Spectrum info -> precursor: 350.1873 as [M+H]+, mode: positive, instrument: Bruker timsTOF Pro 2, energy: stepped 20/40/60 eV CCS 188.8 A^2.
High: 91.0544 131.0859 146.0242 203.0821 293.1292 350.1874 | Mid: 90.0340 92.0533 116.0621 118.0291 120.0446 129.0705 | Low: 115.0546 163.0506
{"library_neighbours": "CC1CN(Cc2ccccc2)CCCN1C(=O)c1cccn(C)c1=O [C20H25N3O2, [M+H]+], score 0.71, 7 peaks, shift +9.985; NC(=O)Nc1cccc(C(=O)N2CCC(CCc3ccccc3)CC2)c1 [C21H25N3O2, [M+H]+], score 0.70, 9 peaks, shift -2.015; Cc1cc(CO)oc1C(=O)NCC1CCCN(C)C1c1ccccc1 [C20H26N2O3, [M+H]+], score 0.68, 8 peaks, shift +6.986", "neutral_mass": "349.1790", "candidate_formulas": "C18H24FN3O3 (-0.4 ppm), C21H23N3O2 (+2.9 ppm), C11H21F2N9O2 (+4.0 ppm), C16H21F2N7 (-7.5 ppm), C19H22F3N3 (+9.9 ppm); 38 CHNOPSFCl formulas within 10 ppm", "formula": "C21H23N3O2", "fragments": "293.1292 C18H17N2O2+, 203.0821 C11H11N2O2+, 146.0242 C8H4NO2+, 131.0859 C10H11+, 118.0291 C7H4NO+, 116.0621 C9H8+, 91.0544 C7H7+, 90.0340 C6H4N+", "smiles": "O=C(Nc1cccc(C(=O)N2CC(Cc3ccccc3)C2)c1)NC1CC1", "name": "1-[3-(3-benzylazetidine-1-carbonyl)phenyl]-3-cyclopropylurea"}
